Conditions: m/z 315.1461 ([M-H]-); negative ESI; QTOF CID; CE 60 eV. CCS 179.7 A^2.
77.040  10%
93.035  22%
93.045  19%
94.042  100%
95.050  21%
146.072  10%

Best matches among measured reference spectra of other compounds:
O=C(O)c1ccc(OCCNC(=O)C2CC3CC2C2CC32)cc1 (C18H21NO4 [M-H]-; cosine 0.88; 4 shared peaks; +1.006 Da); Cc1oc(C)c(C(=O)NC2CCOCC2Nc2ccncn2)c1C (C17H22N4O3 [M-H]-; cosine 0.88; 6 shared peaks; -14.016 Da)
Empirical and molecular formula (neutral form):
C16H20N4O3
Product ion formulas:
146.072 C8H8N3-; 95.050 C6H7O-; 94.042 C4H4N3-; 93.045 C5H5N2-; 93.035 C6H5O-; 77.040 C6H5-
Candidate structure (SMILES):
Cc1cc(C)c(C(=O)NC2CCOCC2Nc2ccncn2)o1
